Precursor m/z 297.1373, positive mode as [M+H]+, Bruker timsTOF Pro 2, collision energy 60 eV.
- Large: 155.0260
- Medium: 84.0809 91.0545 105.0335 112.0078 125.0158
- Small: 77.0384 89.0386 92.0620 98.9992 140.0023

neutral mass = 296.1292
precursor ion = C15H22ClN2O2+
fragments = 155.0260 C8H8ClO+, 125.0158 C7H6Cl+, 112.0078 C6H5Cl+, 91.0545 C7H7+, 84.0809 C5H10N+
diagnostic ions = 125.0158 = chlorobenzyl, 91.0545 = benzyl/tropylium, 84.0809 = tetrahydropyridinium (piperidine type), 77.0384 = phenyl
formula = C15H21ClN2O2
rdbe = 6
groups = amide, methoxy, secondary amine, benzene ring, piperidine, aryl chloride
smiles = O(C)c1ccc(CC(=O)N(C)C2CCNCC2)c(Cl)c1
